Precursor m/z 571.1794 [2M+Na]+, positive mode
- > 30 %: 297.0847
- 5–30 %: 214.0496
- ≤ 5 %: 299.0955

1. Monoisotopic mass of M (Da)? 274.0954
2. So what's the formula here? C14H14N2O4
3. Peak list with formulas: 297.0847 C14H14N2NaO4+, 214.0496 C12H8NO3+
4. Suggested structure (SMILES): O=C(CN1Cc2ccccc2C1=O)NC1(C(=O)O)CC1
5. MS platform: Bruker timsTOF Pro 2
6. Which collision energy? 40 eV
7. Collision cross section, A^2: 224.3
